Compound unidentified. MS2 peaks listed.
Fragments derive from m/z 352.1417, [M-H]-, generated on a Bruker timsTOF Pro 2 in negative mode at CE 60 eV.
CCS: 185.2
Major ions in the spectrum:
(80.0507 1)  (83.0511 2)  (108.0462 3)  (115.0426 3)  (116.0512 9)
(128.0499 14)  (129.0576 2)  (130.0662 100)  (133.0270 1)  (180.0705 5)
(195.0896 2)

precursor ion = C18H18N5O3-
formula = C18H19N5O3
rdbe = 12
groups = amide; aniline nitrogen; benzene ring; indole; pyrrolidine
smiles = Cn1c(C(=O)N2CC3COCC3(c3nnc(N)o3)C2)cc2ccccc21
